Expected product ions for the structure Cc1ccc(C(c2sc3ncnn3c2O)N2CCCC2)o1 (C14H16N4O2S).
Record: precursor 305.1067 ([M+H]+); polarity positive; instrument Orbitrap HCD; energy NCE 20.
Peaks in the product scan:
72.080 : 55
206.038 : 9
234.033 : 100
305.107 : 6
